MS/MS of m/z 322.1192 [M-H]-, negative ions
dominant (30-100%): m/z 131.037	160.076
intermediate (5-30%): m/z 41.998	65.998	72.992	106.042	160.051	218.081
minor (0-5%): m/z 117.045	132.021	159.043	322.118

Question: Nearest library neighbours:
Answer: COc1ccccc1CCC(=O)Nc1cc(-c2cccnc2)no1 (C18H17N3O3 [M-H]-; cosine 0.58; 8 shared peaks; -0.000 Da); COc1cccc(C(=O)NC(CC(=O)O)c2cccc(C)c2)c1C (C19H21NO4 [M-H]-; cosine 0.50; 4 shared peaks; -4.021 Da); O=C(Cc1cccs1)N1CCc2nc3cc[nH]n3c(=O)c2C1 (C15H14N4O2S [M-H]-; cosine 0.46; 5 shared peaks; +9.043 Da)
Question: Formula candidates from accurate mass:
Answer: C13H18ClN7O (+1.1 ppm), C18H17N3O3 (-1.6 ppm), C12H18N7O2P (+1.6 ppm), C11H17N9OS (-3.7 ppm); 21 CHNOPSFCl formulas within 5 ppm
Question: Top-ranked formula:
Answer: C18H17N3O3
Question: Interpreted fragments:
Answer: 160.076 C10H10NO-; 131.037 C8H5NO-; 41.998 CNO-
Question: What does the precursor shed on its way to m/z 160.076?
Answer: C8H6N2O2
Question: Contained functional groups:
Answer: amide; benzene ring; pyridine
Question: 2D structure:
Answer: CCOc1ccc(CC(=O)Nc2cc(-c3cccnc3)no2)cc1
Question: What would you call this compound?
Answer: 2-(4-ETHOXYPHENYL)-N-[3-(PYRIDIN-3-YL)-1,2-OXAZOL-5-YL]ACETAMIDE
Question: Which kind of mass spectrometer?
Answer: Orbitrap ID-X
Question: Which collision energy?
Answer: 45% (normalized)
